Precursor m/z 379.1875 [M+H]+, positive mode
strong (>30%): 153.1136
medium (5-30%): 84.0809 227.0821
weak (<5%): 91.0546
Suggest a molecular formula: C20H22N6O2. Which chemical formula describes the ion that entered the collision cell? C20H23N6O2+. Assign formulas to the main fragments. 227.0821 C13H11N2O2+; 153.1136 C7H13N4+; 84.0809 C5H10N+. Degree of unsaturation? 13. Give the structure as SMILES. C1CC(n2ccnn2)CCN1C(=O)Nc1cccn(Cc2ccccc2)c1=O. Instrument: Orbitrap ID-X. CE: 15% (normalized).
